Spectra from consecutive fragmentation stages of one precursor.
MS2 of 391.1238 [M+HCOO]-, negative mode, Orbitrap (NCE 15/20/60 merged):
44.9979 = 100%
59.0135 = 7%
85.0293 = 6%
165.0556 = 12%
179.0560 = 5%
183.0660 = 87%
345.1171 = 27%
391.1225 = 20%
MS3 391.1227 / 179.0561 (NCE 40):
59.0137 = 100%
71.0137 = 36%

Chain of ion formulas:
C16H23O11-, minus C10H12O5 gives C6H11O6-
1. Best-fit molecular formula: C15H22O9
2. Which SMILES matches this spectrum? OCC1=CC(O)C2C=COC(OC3OC(CO)C(O)C(O)C3O)C12
3. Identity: Aucubin
4. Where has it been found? Veronica persica, Plantago lanceolata, Eucommia ulmoides, Aucuba japonica and others
